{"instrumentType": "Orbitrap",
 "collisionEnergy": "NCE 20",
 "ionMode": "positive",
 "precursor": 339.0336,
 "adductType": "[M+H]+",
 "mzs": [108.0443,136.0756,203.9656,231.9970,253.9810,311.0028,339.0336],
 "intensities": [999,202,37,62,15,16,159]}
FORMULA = C14H15BrN2O3
NAME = 5-BROMO-N-[(2-ETHOXYPYRIDIN-3-YL)METHYL]-N-METHYLFURAN-2-CARBOXAMIDE
SMILES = c1ccc(CN(C)C(=O)c2ccc(Br)o2)c(OCC)n1
